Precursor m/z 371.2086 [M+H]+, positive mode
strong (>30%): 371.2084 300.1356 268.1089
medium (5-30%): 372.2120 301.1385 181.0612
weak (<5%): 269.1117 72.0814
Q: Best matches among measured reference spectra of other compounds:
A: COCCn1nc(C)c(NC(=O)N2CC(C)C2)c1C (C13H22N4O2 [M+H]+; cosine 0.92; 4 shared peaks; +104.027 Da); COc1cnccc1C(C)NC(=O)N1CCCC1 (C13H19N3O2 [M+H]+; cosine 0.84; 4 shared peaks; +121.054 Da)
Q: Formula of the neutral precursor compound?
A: C20H26N4O3
Q: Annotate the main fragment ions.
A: 300.1356 C16H18N3O3+, 268.1089 C15H14N3O2+, 181.0612 C8H9N2O3+
Q: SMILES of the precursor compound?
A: COCCn1nc(C(=O)NCC(c2ccccc2)N2CCCC2)ccc1=O
Q: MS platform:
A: Bruker timsTOF Pro 2
Q: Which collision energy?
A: 20 eV
Q: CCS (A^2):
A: 191.6
